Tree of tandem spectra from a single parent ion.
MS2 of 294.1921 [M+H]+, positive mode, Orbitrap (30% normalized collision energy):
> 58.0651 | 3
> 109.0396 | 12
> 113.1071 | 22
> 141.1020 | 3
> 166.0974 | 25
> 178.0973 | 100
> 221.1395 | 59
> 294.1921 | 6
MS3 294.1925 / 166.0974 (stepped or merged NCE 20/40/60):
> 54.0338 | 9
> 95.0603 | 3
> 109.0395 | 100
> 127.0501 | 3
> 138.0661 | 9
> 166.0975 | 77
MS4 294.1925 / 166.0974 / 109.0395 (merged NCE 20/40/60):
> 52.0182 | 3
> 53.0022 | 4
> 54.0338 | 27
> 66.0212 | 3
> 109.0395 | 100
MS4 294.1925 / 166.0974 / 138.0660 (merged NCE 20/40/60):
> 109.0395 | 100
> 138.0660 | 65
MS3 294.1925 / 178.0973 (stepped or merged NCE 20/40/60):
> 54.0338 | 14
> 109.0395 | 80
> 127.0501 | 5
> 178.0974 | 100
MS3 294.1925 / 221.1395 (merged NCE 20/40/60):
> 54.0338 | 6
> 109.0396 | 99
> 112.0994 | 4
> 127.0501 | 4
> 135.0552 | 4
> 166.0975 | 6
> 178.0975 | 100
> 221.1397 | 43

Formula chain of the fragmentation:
C14H24N5O2+, minus C6H12N2O gives C8H12N3O+, minus C3H7N gives C5H5N2O+
C14H24N5O2+, minus C6H12N2O gives C8H12N3O+, minus C2H4 gives C6H8N3O+
C14H24N5O2+, minus C5H12N2O gives C9H12N3O+
C14H24N5O2+, minus C3H7NO gives C11H17N4O+
{"formula": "C14H23N5O2", "smiles": "CCNC(=O)CN1CCCN(C(=O)c2ccnn2C)CC1"}
